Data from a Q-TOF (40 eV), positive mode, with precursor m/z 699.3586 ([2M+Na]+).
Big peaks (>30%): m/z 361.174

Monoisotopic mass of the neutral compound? 338.1842
What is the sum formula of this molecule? C17H26N2O5
